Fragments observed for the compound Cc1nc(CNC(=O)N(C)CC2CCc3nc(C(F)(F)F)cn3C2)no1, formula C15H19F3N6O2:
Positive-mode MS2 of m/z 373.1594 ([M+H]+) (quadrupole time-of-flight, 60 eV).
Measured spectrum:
	110.060; 19% (C6H8NO+)
	132.069; 18%
	143.041; 19% (C6H5F2N2+)
	149.032; 30% (C5H4F3N2+)
	155.042; 15%
	163.048; 16% (C6H6F3N2+)
	163.067; 30% (C9H8FN2+)
	168.050; 46%
	169.057; 37% (C8H7F2N2+)
	181.057; 74% (C9H7F2N2+)
	183.073; 100% (C9H9F2N2+)
	187.048; 26% (C8H6F3N2+)
	188.056; 11%
	189.063; 40% (C8H8F3N2+)
	201.064; 61% (C9H8F3N2+)
	203.080; 43% (C9H10F3N2+)
CCS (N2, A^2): 173.4
